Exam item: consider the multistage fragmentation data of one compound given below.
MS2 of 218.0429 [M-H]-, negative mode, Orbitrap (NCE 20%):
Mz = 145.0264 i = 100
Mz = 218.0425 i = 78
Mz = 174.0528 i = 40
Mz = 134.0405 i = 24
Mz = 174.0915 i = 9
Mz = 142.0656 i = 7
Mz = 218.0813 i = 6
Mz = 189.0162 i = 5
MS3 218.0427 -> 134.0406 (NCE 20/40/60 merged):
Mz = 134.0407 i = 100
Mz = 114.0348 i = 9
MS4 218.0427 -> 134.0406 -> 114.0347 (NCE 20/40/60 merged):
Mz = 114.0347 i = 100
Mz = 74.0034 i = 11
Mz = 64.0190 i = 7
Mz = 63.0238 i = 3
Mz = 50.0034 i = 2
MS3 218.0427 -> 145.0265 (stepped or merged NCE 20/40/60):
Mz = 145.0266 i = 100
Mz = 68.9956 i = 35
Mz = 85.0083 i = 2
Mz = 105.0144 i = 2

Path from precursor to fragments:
C9H7F3NO2- -(CH2F2O2)-> C8H5FN- -(FH)-> C8H4N-
C9H7F3NO2- -(C2H3NO2)-> C7H4F3-
Identify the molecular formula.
C9H8F3NO2
Please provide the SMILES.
O=C(O)CNc1ccccc1C(F)(F)F
